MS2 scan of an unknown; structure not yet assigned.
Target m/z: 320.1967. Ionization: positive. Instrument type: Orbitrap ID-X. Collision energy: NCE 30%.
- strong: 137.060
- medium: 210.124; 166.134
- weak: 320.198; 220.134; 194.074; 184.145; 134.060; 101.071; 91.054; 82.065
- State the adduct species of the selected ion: [M+H]+
- Which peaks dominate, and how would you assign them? 220.134 C13H18NO2+, 210.124 C10H16N3O2+, 166.134 C9H16N3+, 137.060 C8H9O2+
- Anyone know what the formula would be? C17H25N3O3
- Total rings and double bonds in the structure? 7
- SMILES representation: CCCc1occc1C(=O)N1CCC(N2CCCNC2=O)CC1
